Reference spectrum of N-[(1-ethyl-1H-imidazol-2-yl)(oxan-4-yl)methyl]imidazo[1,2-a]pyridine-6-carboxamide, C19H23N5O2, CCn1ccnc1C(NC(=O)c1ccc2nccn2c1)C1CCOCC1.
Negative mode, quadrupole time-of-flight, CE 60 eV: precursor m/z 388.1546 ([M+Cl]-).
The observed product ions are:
117.0450=100 C7H5N2-
117.0490=17
160.0836=16
160.0875=11 C9H10N3-
222.0782=11 C12H8N5-
